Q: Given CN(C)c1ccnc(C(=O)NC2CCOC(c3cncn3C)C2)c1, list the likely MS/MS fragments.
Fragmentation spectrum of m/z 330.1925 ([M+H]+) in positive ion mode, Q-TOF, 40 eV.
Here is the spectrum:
- +++ (>30%): 121.0764 [C7H9N2+] 135.0922 [C8H11N2+] 192.1137 [C10H14N3O+]
- ++ (5-30%): 204.1139 [C11H14N3O+] 165.1028 [C9H13N2O+] 208.1082 [C10H14N3O2+] 149.0718 [C8H9N2O+] 147.0924 [C9H11N2+] 222.1250 [C11H16N3O2+] 106.0654 [C7H8N+] 137.1072 [C8H13N2+] 139.0872 [C7H11N2O+]
- + (<5%): 94.0655 [C6H8N+] 95.0614 [C5H7N2+] 167.0821 83.0610 [C4H7N2+]
